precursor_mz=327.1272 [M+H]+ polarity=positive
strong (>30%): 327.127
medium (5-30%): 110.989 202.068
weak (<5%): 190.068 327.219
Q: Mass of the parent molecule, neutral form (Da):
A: 326.1201
Q: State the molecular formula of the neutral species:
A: C17H18N4OS
Q: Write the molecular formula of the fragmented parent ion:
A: C17H19N4OS+
Q: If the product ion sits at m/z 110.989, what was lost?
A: C12H16N4
Q: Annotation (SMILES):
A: s1ccc(C(=O)N2CCC(c3nc4cccnc4n3CC)C2)c1
Q: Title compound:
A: 3-{3-ETHYL-3H-IMIDAZO[4,5-B]PYRIDIN-2-YL}-1-(THIOPHENE-3-CARBONYL)PYRROLIDINE
Q: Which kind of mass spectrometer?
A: Orbitrap ID-X
Q: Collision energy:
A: NCE 20%
